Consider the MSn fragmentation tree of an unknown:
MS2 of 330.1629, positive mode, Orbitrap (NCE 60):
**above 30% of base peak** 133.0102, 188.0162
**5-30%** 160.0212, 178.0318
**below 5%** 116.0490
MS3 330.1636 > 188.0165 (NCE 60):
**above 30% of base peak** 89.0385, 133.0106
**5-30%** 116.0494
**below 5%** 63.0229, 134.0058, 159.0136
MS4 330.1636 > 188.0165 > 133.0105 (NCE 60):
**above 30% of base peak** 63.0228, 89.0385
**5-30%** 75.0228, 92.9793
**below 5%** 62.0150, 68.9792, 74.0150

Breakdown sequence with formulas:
C18H24N3OS+ -(C8H18N2)-> C10H6NOS+ -(C2HNO)-> C8H5S+
Adduct	[M+H]+
Formula	C18H23N3OS
Name	1-(2-METHYLPROPYL)-4-[6-(THIOPHEN-2-YL)PYRIDINE-3-CARBONYL]PIPERAZINE
Smiles	CC(C)CN1CCN(C(=O)c2ccc(-c3cccs3)nc2)CC1
